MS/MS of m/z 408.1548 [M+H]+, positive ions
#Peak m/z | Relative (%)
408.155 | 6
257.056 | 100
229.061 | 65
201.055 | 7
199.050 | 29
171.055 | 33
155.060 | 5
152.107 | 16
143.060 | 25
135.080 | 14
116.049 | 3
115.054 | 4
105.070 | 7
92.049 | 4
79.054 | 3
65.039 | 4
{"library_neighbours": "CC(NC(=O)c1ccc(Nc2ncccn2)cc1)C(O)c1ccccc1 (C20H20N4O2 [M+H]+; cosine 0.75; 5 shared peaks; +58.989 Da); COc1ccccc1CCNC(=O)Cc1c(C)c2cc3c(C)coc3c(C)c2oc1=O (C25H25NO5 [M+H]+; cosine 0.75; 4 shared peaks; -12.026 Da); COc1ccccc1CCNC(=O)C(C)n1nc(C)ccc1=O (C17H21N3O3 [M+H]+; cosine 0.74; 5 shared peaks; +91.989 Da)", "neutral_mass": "407.1481", "formula": "C22H21N3O5", "fragments": "257.056 C13H9N2O4+, 229.061 C12H9N2O3+, 171.055 C10H7N2O+", "groups": "amide; methoxy; benzene ring", "smiles": "COc1ccccc1CCNC(=O)Cn1nc(-c2ccc3c(c2)OCO3)ccc1=O", "instrument": "Orbitrap ID-X, MSn scans merged into one pseudo-MS2", "collision_energy": "merged NCE 15/20/40/60"}
